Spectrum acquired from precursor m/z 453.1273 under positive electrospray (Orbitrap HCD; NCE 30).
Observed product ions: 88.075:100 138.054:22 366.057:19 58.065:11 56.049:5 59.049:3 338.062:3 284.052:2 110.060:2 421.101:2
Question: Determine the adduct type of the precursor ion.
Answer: [M+H]+
Question: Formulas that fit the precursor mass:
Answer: C19H22ClFN6O2S (+0.6 ppm), C24H21FN2O4S (-1.3 ppm), C19H24N4O5S2 (+2.7 ppm), C23H24F3O2PS (+3.0 ppm), C18H20N4O10 (+4.6 ppm); 167 CHNOPSFCl formulas within 5 ppm
Question: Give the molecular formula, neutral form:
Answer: C19H24N4O5S2
Question: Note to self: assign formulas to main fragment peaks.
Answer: 366.057 C15H16N3O4S2+, 138.054 C7H8NO2+, 88.075 C4H10NO+, 58.065 C3H8N+, 56.049 C3H6N+
Question: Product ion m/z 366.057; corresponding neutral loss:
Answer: C4H9NO
Question: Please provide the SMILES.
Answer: COCCN1CC(C(=O)Nc2nc3ccc(S(=O)(=O)N4CCCC4)cc3s2)CC1=O
